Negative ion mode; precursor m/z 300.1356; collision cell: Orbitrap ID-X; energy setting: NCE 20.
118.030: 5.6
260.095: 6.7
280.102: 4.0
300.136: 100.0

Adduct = [M-H]-
Formula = C16H19N3O3
Precursor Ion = C16H18N3O3-
Rdbe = 9
Smiles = CC1(C)CC(NC(=O)c2cc(-c3ccccc3O)n[nH]2)CO1
